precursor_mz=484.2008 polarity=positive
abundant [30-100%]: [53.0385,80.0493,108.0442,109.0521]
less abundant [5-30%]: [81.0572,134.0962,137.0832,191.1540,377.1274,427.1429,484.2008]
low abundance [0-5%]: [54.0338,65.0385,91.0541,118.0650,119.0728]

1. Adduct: [M+H]+
2. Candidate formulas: C25H22FN9O (+0.8 ppm), C24H29N5O4S (-1.0 ppm), C20H31ClN7O3P (+4.3 ppm), C26H31Cl2N5 (-4.4 ppm), C17H33ClF3N3O7 (-4.9 ppm); 129 CHNOPSFCl formulas within 5 ppm
3. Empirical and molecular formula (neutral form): C24H29N5O4S
4. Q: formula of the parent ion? C24H30N5O4S+
5. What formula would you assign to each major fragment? 109.0521 C6H7NO+, 108.0442 C6H6NO+, 80.0493 C5H6N+
6. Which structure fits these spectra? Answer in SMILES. CCOc1ccc(NS(=O)(=O)c2cc(C(=O)N3CCN(c4cccc(C)c4)C(C)C3)n[nH]2)cc1
7. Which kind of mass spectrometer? Orbitrap ID-X, MSn scans merged into one pseudo-MS2
8. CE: NCE 20/30/40/60 merged
